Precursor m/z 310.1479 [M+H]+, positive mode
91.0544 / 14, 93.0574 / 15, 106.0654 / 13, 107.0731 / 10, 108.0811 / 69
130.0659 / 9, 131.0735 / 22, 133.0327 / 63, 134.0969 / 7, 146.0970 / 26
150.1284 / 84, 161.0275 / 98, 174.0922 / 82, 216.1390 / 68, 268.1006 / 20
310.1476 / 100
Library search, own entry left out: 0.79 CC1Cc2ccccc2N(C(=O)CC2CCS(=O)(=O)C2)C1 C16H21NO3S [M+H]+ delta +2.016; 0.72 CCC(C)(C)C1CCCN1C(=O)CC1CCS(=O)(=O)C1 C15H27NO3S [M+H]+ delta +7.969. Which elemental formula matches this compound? C16H23NO3S. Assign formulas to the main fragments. 216.1390 C14H18NO+; 174.0922 C11H12NO+; 161.0275 C6H9O3S+; 150.1284 C10H16N+; 146.0970 C10H12N+; 133.0327 C5H9O2S+; 131.0735 C9H9N+; 108.0811 C7H10N+. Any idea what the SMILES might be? c1(N(C(=O)CC2CCS(=O)(=O)C2)C(C)C)ccc(C)cc1. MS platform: Bruker timsTOF Pro 2. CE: stepped 20/40/60 eV. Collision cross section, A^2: 171.0.
